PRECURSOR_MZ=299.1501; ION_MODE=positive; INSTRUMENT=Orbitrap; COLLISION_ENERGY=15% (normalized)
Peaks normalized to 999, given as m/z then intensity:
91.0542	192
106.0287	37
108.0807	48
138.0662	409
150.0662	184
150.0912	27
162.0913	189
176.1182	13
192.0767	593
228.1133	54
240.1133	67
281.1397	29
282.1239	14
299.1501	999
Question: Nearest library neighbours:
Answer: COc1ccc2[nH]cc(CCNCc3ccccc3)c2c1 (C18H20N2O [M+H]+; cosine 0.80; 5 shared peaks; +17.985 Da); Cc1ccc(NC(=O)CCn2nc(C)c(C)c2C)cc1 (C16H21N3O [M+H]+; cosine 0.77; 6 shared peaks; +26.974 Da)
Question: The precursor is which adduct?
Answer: [M+H]+
Question: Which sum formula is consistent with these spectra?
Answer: C16H18N4O2
Question: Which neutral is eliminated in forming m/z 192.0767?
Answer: C7H9N
Question: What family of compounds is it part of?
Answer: Organoheterocyclic compounds > Pyridines and derivatives > Pyridinecarboxylic acids and derivatives
Question: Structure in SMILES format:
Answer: O=C(CCNNC(=O)c1ccncc1)NCc1ccccc1
Question: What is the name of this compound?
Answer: Nialamide
